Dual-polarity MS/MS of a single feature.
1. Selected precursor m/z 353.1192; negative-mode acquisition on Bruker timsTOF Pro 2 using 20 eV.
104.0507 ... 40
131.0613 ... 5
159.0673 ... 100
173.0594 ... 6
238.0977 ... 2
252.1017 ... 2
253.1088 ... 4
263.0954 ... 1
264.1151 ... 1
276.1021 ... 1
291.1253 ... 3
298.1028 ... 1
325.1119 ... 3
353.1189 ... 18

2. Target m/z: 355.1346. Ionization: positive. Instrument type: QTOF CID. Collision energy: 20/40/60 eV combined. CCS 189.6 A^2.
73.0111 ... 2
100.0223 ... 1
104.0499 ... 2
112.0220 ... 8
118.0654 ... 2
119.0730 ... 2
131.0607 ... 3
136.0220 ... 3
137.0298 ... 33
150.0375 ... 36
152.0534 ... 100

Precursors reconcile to 354.1265 from 353.1192 as [M-H]-; 354.1273 from 355.1346 as [M+H]+.
1. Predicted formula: C17H18N6OS
2. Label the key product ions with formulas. from the [M-H]- precursor, 159.0673 C8H7N4-; 104.0507 C7H6N-
3. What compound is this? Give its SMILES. Cc1cnc(C(NC(=O)Cc2ccc(-n3cnnn3)cc2)C2CC2)s1
